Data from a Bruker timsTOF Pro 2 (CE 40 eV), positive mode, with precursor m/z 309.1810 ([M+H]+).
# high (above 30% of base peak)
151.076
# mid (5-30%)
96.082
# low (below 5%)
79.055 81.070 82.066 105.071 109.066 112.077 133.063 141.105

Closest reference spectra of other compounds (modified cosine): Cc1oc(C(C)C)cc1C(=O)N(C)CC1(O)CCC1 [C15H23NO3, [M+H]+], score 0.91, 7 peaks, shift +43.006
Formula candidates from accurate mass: C16H24N2O4 (+0.4 ppm), C10H25N6O3P (+3.7 ppm), C19H23F3 (-4.7 ppm), C16H25ClN4 (-9.9 ppm); 23 CHNOPSFCl formulas within 10 ppm
So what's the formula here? C16H24N2O4
Formula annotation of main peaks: 151.076 C9H11O2+; 109.066 C7H9O+; 96.082 C6H10N+; 81.070 C6H9+
Candidate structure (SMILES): Cc1oc(C(C)C)cc1C(=O)N1CCCC(O)(CC(N)=O)C1
